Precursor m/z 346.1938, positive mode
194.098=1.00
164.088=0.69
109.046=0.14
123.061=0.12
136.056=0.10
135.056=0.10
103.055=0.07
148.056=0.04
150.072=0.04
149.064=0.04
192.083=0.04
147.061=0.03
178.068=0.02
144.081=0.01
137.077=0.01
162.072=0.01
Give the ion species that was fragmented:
[M+H]+
Formula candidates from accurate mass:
C13H30Cl2FN5 (+0.9 ppm), C13H26F3N3O4 (-2.9 ppm), C19H24FN3O2 (+3.7 ppm), C9H22F3N9O2 (+4.8 ppm), C10H28ClN7O4 (-7.6 ppm); 37 CHNOPSFCl formulas within 10 ppm
Chemical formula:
C19H24FN3O2
Which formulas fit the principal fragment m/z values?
194.098 C11H13FNO+; 164.088 C10H11FN+; 109.046 C7H6F+
Characteristic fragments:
109.046 = fluorobenzyl
Inferred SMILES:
C1CCCCC1c1nc(CN2CCOC(c3ccccc3F)C2)no1
Instrument:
Bruker timsTOF Pro 2
CE:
40 eV
CCS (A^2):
188.7
